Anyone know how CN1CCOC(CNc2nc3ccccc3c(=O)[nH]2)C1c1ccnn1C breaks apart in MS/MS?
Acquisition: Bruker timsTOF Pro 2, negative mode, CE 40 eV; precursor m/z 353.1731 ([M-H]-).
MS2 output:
- mz:116.038 int:26 C7H4N2-
- mz:117.046 int:22 C7H5N2-
- mz:144.033 int:38
- mz:145.041 int:23 C8H5N2O-
- mz:160.052 int:273 C8H6N3O-
- mz:172.052 int:32 C9H6N3O-
- mz:184.052 int:999 C10H6N3O-
- mz:196.051 int:48 C11H6N3O-
- mz:198.067 int:60 C11H8N3O-
- mz:251.094 int:95 C14H11N4O-
- mz:264.089 int:233 C14H10N5O-
- mz:278.105 int:188 C15H12N5O-
- mz:279.113 int:822
